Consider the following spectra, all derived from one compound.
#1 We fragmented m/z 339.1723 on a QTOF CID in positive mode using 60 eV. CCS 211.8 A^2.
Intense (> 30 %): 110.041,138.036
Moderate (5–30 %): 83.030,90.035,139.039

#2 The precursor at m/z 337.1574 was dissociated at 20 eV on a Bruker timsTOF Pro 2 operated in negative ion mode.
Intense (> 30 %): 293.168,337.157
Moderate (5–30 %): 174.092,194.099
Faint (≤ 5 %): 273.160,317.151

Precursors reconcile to 338.1650 from 339.1723 as [M+H]+; 338.1647 from 337.1574 as [M-H]-.
1. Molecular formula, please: C17H23FN2O4
2. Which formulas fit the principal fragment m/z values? from the [M+H]+ precursor, 138.036 C7H5FNO+, 110.041 C6H5FN+
3. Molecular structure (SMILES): c1(C(=O)NC(C(=O)O)C(C)C)ccc(NC(=O)CC(C)C)c(F)c1
